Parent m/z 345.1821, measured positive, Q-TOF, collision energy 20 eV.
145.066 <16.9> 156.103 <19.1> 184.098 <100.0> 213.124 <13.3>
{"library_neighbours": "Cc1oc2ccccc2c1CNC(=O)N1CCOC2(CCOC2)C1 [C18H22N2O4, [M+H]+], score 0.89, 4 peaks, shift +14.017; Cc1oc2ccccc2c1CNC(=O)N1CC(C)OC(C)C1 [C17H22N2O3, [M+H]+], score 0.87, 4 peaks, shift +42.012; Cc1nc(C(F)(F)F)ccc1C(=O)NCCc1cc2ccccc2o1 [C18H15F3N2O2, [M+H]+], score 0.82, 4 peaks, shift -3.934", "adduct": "[M+H]+", "neutral_mass": "344.1736", "candidate_formulas": "C18H29ClO4 (-1.8 ppm), C10H29N6O3PS (-3.3 ppm), C19H24N2O4 (+3.5 ppm), C17H21FN6O (-3.7 ppm), C24H24O2 (-8.2 ppm); 52 CHNOPSFCl formulas within 10 ppm", "formula": "C19H24N2O4", "smiles": "C1CC(C(=O)OC)C(C)CN1C(=O)NCc1oc2ccccc2c1C"}
